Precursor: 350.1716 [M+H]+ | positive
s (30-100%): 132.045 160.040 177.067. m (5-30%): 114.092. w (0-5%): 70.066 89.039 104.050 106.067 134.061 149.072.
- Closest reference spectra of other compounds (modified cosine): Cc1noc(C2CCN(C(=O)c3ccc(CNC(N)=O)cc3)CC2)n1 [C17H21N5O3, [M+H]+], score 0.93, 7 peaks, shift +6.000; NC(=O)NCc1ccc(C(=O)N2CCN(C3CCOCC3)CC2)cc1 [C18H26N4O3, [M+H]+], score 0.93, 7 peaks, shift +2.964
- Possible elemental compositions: C17H23N3O5 (+1.6 ppm), C18H24FN3OS (+5.5 ppm), C12H27Cl2F2N5 (+9.1 ppm), C13H24F5N3S (+9.2 ppm), C20H25F2NS (-9.3 ppm); 51 CHNOPSFCl formulas within 10 ppm
- Which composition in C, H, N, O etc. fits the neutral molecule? C17H23N3O5
- Give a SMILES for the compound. NC(=O)NCc1ccc(C(=O)N(CCC(=O)O)CC2CCCO2)cc1
- Instrument: Bruker timsTOF Pro 2
- CE: 40 eV
- CCS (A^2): 180.2
